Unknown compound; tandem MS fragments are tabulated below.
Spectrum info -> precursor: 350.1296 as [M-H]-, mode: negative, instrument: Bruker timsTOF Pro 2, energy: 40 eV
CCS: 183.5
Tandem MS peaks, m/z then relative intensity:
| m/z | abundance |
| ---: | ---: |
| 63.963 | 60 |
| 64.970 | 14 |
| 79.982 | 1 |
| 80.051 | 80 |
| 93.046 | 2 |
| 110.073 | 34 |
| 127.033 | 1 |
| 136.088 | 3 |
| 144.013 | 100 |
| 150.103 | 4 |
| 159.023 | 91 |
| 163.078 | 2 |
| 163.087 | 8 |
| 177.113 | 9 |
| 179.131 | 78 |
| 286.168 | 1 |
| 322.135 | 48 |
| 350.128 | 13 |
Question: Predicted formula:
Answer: C15H21N5O3S
Question: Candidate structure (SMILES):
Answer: Cc1cc(N2CCCC(NS(=O)(=O)CC3(C#N)CC3)C2=O)n(C)n1
